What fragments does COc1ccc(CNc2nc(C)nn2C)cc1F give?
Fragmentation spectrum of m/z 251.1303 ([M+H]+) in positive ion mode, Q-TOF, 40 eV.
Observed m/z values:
77.040 9
91.055 2
96.038 4 C6H5F+
105.034 11 C7H5O+
109.046 4 C7H6F+
124.033 3
139.056 100 C8H8FO+
